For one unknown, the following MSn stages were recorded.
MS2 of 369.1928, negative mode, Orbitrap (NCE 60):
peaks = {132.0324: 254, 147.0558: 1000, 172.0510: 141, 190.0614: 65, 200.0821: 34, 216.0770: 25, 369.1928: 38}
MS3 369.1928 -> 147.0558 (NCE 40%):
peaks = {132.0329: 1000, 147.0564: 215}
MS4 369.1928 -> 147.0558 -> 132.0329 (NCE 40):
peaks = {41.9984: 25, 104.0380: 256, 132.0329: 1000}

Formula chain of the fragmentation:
C20H25N4O3- -(C12H18N2O2)-> C8H7N2O- -(CH3)-> C7H4N2O-
- What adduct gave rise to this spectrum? [M-H]-
- Predicted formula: C20H26N4O3
- Enter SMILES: N1(C(=O)C2CCCCC2)CCC(NC(=O)c2ccc3[nH]c(=O)n(C)c3c2)C1
